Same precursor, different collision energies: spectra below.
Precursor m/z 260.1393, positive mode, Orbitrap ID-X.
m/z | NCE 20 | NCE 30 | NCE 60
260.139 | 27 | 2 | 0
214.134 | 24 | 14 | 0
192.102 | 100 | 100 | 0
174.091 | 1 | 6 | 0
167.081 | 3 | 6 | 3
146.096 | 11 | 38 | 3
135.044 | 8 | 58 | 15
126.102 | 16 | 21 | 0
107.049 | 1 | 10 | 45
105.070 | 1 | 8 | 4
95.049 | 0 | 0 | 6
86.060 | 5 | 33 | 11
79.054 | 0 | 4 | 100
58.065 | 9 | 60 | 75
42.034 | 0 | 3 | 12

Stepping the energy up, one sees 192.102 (C11H14NO2+) lose its lead to 79.054 (C6H7+).
By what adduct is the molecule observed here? [M+H]+. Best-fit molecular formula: C14H17N3O2. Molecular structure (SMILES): CN(CCn1cccn1)C(C(=O)O)c1ccccc1.
